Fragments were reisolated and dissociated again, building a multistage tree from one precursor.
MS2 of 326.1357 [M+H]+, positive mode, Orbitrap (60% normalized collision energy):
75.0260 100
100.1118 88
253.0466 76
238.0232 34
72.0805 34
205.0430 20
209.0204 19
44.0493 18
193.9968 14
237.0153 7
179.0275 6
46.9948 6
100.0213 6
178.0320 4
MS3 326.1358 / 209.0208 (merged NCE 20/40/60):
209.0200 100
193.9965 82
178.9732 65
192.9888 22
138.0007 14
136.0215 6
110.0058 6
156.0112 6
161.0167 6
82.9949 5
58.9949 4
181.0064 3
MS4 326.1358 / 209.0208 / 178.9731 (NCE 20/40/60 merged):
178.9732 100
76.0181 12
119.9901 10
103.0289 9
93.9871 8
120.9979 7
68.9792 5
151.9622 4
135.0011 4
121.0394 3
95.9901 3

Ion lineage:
C15H24N3OS2+, minus C6H15NO gives C9H9N2S2+, minus C2H6 gives C7H3N2S2+
State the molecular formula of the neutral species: C15H23N3OS2. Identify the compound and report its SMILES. CCN(CC)CCOc1nc(SC)nc2sc(C)c(C)c12.
